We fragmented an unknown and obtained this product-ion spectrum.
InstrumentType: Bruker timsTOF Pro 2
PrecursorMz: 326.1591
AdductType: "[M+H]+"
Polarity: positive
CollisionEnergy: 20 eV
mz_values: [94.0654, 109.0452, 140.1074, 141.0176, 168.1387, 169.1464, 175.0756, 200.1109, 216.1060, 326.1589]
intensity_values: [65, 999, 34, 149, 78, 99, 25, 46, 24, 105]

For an [M+H]+ ion, the uncharged species has mass 326.1591 - 1.0073 = 325.1518 Da.
30 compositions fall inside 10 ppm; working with C17H24FNO2S (+2.0 ppm; RDBE 6).
Product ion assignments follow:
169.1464 C10H19NO+, loss of C7H6FOS
168.1387 C10H18NO+, loss of C7H7FOS
141.0176 C7H6FS+, loss of C10H19NO2
109.0452 C7H6F+, loss of C10H19NO2S; fluorobenzyl
94.0654 C6H8N+, loss of C11H17FO2S
Likely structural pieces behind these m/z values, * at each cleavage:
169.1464 *C(C)C(=O)NCC1CCCCC1
168.1387 *C(C)C(=O)NCC1CCCCC1
109.0452 *Cc1ccc(F)cc1
Result: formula C17H24FNO2S, SMILES C(C)(C(=O)NCC1CCCCC1)S(=O)Cc1ccc(F)cc1
